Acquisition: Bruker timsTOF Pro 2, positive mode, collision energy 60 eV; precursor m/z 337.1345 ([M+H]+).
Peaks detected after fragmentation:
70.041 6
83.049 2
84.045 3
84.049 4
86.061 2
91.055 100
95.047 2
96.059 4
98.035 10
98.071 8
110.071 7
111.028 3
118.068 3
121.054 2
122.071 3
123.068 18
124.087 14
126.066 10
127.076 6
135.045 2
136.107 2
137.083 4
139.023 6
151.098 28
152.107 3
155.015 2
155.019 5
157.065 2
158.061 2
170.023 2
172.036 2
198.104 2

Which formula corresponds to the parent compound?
C15H20N4O3S
Annotated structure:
CCn1cnnc1C1CN(S(=O)(=O)c2ccc(C)cc2)CCO1
